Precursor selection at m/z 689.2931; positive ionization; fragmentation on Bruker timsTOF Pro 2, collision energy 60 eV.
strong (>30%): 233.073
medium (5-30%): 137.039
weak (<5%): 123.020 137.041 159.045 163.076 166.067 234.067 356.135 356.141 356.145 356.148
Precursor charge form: [2M+Na]+. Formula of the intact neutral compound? C17H23N3O2S. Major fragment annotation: 233.073 C10H14N2NaOS+. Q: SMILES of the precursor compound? CC(C)(C)c1cc(NC(=O)CN2CCCC2c2cccs2)on1.
